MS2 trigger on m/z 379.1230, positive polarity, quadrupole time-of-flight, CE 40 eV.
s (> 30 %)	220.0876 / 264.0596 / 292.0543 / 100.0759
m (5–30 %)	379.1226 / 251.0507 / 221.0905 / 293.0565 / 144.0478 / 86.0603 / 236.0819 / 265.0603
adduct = [M+H]+
neutral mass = 378.1150
precursor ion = C20H19N4O2S+
fragments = 292.0543 C16H10N3OS+; 264.0596 C15H10N3S+; 220.0876 C14H10N3+; 144.0478 C6H10NOS+; 100.0759 C5H10NO+
neutral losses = C4H9NO (morpholine) to 292.0543
diagnostic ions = 100.0759 = methylene-morpholinium
formula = C20H18N4O2S
rdbe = 14
groups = amide; thioether; benzene ring; morpholine; imidazole; pyrimidine
smiles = O=C(CSc1nc2ccccc2c2nc3ccccc3n12)N1CCOCC1
